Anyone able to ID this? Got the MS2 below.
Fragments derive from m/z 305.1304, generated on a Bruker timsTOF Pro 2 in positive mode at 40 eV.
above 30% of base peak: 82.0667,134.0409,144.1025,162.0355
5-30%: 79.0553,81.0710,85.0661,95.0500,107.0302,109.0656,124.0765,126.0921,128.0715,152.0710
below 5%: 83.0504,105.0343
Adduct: [M+H]+
Formula: C16H17FN2O3
Smiles: O=C(O)CC1CCN(C(=O)c2cc3c(F)cccc3[nH]2)CC1
